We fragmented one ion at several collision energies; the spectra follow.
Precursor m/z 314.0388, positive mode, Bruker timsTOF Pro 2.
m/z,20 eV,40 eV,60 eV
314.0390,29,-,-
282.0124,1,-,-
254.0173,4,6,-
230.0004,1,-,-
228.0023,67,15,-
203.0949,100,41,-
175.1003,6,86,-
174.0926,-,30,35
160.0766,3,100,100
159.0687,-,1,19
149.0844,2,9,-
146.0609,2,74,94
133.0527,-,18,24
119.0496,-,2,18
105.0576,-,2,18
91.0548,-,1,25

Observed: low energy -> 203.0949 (C12H13NO2+) base peak; high energy -> 160.0766 (C10H10NO+) base peak.
{"adduct": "[M+H]+", "fragments": "228.0023 C9H11BrNO+; 203.0949 C12H13NO2+; 175.1003 C11H13NO+; 174.0926 C11H12NO+; 160.0766 C10H10NO+; 159.0687 C10H9NO+; 146.0609 C9H8NO+; 119.0496 C8H7O+", "formula": "C13H16BrNO3", "smiles": "COC(C)C(=O)N1CC(C)Oc2ccc(Br)cc21"}
